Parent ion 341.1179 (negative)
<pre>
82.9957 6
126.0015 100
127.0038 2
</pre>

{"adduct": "[M+HCOO]-", "neutral_mass": "296.1195", "formula": "C14H20N2O3S", "groups": "amide; methoxy; thiophene", "smiles": "COC1(C)CC(NC(=O)c2cc(C(N)=O)cs2)C1(C)C", "instrument": "Bruker timsTOF Pro 2", "collision_energy": "40 eV", "ccs": "179.8"}
